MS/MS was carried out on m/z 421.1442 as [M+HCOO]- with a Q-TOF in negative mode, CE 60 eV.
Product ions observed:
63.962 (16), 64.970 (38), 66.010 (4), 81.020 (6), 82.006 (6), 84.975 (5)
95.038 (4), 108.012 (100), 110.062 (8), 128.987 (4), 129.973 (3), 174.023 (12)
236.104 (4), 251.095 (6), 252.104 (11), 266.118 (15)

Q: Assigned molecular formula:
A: C19H24N2O4S
Q: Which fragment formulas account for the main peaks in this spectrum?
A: 266.118 C17H16NO2-, 174.023 C6H8NO3S-, 108.012 C2H6NO2S-, 64.970 HO2S-, 63.962 O2S-
Q: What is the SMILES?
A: CC(NC(=O)c1coc(S(=O)(=O)N(C)C)c1)c1ccc2c(c1)CCCC2
Q: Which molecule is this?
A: 5-(dimethylsulfamoyl)-N-[1-(5,6,7,8-tetrahydronaphthalen-2-yl)ethyl]furan-3-carboxamide
